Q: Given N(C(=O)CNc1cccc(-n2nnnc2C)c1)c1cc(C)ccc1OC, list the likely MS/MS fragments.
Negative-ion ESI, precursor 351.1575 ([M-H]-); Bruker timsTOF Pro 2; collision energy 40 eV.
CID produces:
# abundant (30-100%)
121.053,145.065,148.040,158.073
# less abundant (5-30%)
136.076,144.056,156.057
# low abundance (0-5%)
131.062
Ion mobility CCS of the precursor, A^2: 192.8
